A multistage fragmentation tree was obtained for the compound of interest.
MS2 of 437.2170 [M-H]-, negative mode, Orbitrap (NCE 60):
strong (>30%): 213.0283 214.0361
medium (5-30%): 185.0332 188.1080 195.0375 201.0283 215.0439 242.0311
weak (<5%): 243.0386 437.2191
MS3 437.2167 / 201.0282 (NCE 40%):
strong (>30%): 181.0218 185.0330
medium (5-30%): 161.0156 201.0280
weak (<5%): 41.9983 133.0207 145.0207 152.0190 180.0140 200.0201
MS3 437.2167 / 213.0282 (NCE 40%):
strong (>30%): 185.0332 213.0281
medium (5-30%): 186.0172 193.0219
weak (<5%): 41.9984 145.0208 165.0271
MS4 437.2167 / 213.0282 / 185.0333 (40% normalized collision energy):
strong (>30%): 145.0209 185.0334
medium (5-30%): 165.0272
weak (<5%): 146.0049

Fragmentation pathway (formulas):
C22H28F3N4O2-, minus C14H24N2O gives C8H4F3N2O-
C22H28F3N4O2-, minus C13H24N2O gives C9H4F3N2O-, minus CO gives C8H4F3N2-
Empirical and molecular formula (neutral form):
C22H29F3N4O2
Resolved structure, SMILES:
CC(C(=O)N1CC(=O)Nc2cc(C(F)(F)F)ccc21)N1CCCC2(CCN(C)CC2)C1
